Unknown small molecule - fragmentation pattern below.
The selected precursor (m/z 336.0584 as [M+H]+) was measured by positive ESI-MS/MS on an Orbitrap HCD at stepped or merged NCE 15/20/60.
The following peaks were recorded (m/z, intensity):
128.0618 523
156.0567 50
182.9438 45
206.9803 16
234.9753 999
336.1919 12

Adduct [M+H]+ -> M = 336.0584 - 1.0073 = 335.0511 Da
Elemental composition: C16H18BrNO2, -2.9 ppm, RDBE 8.
Breaking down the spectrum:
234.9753 C11H8BrO+, loss of C5H11NO
156.0567 C11H8O+, loss of C5H11BrNO
128.0618 C10H8+, loss of C6H11BrNO2
Proposed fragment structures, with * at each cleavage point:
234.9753 *Cc1ccc(-c2ccc(Br)cc2)o1
156.0567 *Cc1ccc(-c2ccc(*)cc2)o1
Our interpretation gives 1-[5-(4-bromophenyl)furan-2-yl]-N-(tetrahydrofuran-2-ylmethyl)methanamine (C16H18BrNO2): Brc1ccc(-c2ccc(CNCC3CCCO3)o2)cc1
